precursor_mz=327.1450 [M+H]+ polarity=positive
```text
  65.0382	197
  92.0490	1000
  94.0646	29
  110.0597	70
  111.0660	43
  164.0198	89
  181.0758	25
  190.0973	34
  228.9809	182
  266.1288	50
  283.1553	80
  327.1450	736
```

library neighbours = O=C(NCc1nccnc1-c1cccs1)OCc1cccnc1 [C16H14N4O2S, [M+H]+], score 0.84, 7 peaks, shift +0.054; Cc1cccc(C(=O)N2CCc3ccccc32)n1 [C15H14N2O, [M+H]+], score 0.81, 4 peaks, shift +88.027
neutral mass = 326.1379
candidate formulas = C17H18N4O3 (-0.5 ppm), C16H26Cl2F2 (-0.7 ppm), C11H24Cl2N6O (-3.5 ppm), C14H24F2O4S (+4.3 ppm); 24 CHNOPSFCl formulas within 5 ppm
formula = C17H18N4O3
fragments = 283.1553 C16H19N4O+; 190.0973 C10H12N3O+; 110.0597 C6H8NO+; 92.0490 C6H6N+
rdbe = 11
groups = lactam, carbamate, pyridine
smiles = O(Cc1cccnc1)C(=O)NCc1ccnc(N2CCCC2=O)c1
instrument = Orbitrap ID-X
collision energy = NCE 20/45/60 merged
